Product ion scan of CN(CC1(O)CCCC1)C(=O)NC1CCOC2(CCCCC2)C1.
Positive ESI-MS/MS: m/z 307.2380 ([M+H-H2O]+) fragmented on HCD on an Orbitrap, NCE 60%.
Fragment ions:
[44.0493,17] / [55.0540,12] / [67.0539,25] / [79.0539,51] / [81.0695,100] / [93.0695,15] / [112.1117,48] / [138.0909,17]
